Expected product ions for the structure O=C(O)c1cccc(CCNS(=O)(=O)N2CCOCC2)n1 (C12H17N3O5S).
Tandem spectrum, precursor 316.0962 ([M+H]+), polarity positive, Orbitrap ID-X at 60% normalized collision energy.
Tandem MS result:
(65.0383 23), (79.0539 33), (80.0492 26) "C5H6N+", (88.0754 76) "C4H10NO+", (90.0335 26) "C6H4N+", (92.0492 82) "C6H6N+", (107.0601 23), (108.0441 32) "C6H6NO+",
(119.0601 33) "C7H7N2+", (126.0546 30), (135.0551 100) "C7H7N2O+", (137.0707 28) "C7H9N2O+"
